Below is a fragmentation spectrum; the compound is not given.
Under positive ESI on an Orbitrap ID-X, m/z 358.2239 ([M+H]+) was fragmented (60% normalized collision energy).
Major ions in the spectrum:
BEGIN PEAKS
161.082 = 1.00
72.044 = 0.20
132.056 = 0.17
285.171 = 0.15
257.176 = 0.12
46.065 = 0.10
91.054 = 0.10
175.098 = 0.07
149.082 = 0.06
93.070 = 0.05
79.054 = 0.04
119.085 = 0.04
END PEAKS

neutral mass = 357.2165
fragments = 285.171 C16H21N4O+; 257.176 C15H21N4+; 175.098 C9H11N4+; 161.082 C8H9N4+; 132.056 C7H6N3+; 91.054 C7H7+; 72.044 C3H6NO+; 46.065 C2H8N+
formula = C19H27N5O2
rdbe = 9
groups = amide; aniline nitrogen; nitrile; piperidine; pyrimidine
smiles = CCc1nc(C#N)cc(N2CCC(C3CCC(C(=O)N(C)C)O3)CC2)n1
